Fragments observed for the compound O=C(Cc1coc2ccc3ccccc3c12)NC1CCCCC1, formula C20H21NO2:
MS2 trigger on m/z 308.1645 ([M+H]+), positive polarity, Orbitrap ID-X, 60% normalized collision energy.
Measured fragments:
'55.054' '18' [C4H7+]
'83.085' '10' [C6H11+]
'91.054' '49'
'109.064' '13' [C7H9O+]
'119.049' '100'
'153.070' '9' [C12H9+]
'155.085' '16' [C12H11+]
'165.069' '3' [C13H9+]
'181.065' '33' [C13H9O+]
'183.080' '3' [C13H11O+]
'190.122' '3'
